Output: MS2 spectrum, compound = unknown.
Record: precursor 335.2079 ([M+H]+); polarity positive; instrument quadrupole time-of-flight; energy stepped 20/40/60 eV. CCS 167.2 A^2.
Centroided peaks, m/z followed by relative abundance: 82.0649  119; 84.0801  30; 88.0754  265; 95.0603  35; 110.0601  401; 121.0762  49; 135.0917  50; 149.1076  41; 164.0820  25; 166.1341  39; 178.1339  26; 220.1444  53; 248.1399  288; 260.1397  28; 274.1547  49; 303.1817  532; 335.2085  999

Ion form [M+H]+; neutral M computed as 335.2079 - 1.0073 = 334.2006.
formula_candidates=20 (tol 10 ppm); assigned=C17H26N4O3; error=+0.4 ppm; rdbe=7
Peak-by-peak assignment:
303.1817 C16H23N4O2+, loss of methanol (CH4O)
248.1399 C13H18N3O2+, loss of C4H9NO
220.1444 C12H18N3O+, loss of C5H9NO2
135.0917 C8H11N2+, loss of C9H16N2O3
110.0601 C6H8NO+, loss of C11H19N3O2
88.0754 C4H10NO+, loss of C13H17N3O2
82.0649 C5H8N+, loss of C12H19N3O3
Cleaved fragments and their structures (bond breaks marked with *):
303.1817 *CCN1CC(C(=O)N2CCC(c3c[nH]nc3C)CC2)CC1=O
248.1399 *C(=O)CC(*)C(=O)N1CCC(c2c[nH]nc2C)CC1
88.0754 *CN(*)CCOC
82.0649 *C1CCN(*)CC1
Conclusion: 1-(2-methoxyethyl)-4-[4-(3-methyl-1H-pyrazol-4-yl)piperidine-1-carbonyl]pyrrolidin-2-one, C17H26N4O3, O(C)CCN1CC(C(=O)N2CCC(c3c[nH]nc3C)CC2)CC1=O.
